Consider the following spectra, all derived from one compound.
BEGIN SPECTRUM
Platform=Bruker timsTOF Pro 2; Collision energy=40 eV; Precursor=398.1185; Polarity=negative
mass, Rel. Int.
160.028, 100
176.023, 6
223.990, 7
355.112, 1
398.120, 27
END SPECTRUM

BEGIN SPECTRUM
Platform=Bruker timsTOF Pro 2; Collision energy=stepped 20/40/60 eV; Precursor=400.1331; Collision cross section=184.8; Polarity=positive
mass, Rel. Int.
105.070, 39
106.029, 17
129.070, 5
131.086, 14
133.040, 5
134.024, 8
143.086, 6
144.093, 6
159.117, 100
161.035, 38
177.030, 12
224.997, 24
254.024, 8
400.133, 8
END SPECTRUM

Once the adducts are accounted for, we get 399.1258 from 398.1185 as [M-H]-; 399.1258 from 400.1331 as [M+H]+.
Top-ranked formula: C20H21N3O4S. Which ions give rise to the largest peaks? from the [M+H]+ precursor, 224.997 C8H5N2O4S+; 161.035 C8H5N2O2+; 159.117 C12H15+; 131.086 C10H11+; 105.070 C8H9+. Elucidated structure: Cc1ccc(C2CCCCN2S(=O)(=O)c2ccc3[nH]c(=O)[nH]c(=O)c3c2)cc1.
